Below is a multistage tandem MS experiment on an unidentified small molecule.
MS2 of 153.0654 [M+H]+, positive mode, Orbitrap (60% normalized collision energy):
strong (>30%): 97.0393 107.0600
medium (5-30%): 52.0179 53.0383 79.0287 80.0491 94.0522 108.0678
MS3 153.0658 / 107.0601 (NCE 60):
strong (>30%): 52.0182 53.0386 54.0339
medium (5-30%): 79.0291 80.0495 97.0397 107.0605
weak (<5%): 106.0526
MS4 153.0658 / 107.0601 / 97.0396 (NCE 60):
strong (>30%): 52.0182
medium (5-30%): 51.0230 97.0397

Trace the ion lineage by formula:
C7H9N2O2+, minus CH2O2 gives C6H7N2+
Q: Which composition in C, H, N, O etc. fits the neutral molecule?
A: C7H8N2O2
Q: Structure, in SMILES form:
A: O=C(O)CCc1cnccn1
Q: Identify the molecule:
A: 3-(Pyrazin-2-yl)propanoic acid
